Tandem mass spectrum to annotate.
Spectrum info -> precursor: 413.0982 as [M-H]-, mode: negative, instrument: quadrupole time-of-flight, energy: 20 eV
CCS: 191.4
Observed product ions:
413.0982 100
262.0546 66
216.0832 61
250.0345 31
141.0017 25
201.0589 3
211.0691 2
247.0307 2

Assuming [M-H]-, what neutral mass results? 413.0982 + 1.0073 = 414.1055 Da.
Elemental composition C21H19FN2O4S (+1.3 ppm, RDBE 13), picked from 236 formulas within 10 ppm.
The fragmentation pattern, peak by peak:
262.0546 C13H12NO3S-, loss of C8H6FNO
141.0017 C6H5O2S-, loss of C15H13FN2O2
Likely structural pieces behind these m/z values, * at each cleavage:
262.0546 *N(c1ccccc1OC)S(=O)(=O)c1ccccc1
141.0017 *S(=O)(=O)c1ccccc1
Record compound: N-(3-fluorophenyl)-2-[N-(2-methoxyphenyl)benzenesulfonamido]acetamide [C21H19FN2O4S] COc1ccccc1N(CC(=O)Nc1cccc(F)c1)S(=O)(=O)c1ccccc1
